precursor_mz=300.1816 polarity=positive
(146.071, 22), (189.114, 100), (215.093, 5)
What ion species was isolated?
[M+H]+
Formula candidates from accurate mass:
C16H29NS2 (+0.6 ppm), C16H21N5O (-1.0 ppm), C15H25NO5 (+3.5 ppm), C13H27F2NO2S (+4.2 ppm); 9 CHNOPSFCl formulas within 5 ppm
State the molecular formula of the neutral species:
C16H21N5O
What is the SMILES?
N#Cc1cccnc1N1CCN(C(=O)NCC2CCC2)CC1
Which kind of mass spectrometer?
Orbitrap ID-X
Collision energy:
NCE 20
